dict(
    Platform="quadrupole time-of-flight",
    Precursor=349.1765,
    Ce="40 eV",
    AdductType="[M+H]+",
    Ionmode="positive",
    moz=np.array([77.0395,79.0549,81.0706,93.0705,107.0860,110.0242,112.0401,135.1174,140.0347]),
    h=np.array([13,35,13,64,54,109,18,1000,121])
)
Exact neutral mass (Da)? 348.1685. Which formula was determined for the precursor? C18H25N2O5+. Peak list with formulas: 140.0347 C6H6NO3+; 135.1174 C10H15+; 110.0242 C5H4NO2+; 107.0860 C8H11+; 93.0705 C7H9+; 79.0549 C6H7+. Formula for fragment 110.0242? C5H4NO2+. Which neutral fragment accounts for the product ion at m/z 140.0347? C12H19NO2. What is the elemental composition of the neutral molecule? C18H24N2O5. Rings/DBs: 8. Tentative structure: C12CC3CC(C1)CC(NC(=O)COCc1ocnc1C(=O)OC)(C3)C2.
